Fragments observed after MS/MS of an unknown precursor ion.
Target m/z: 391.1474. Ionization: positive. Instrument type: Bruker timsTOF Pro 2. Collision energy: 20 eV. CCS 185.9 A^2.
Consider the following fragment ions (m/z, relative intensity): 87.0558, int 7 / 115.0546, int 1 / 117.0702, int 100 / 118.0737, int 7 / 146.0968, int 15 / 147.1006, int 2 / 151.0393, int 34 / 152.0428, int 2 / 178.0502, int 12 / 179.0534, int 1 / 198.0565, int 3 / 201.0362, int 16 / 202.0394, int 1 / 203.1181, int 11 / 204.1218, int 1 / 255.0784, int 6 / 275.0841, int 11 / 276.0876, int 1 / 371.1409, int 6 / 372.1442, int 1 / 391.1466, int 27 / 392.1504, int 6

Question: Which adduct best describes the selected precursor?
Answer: [M+H]+
Question: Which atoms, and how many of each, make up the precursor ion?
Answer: C20H21F2N2O4+
Question: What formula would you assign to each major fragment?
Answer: 275.0841 C11H13F2N2O4+; 203.1181 C12H15N2O+; 201.0362 C9H7F2O3+; 178.0502 C9H8NO3+; 151.0393 C8H7O3+; 146.0968 C10H12N+; 117.0702 C9H9+; 87.0558 C3H7N2O+
Question: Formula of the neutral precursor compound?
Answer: C20H20F2N2O4
Question: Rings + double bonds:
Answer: 11
Question: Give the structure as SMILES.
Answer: CN(C(=O)NCc1cc2c(cc1OC(F)F)OCO2)C1CCc2ccccc21
Question: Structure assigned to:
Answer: 1-{[6-(difluoromethoxy)-1,3-dioxaindan-5-yl]methyl}-3-(2,3-dihydro-1H-inden-1-yl)-3-methylurea
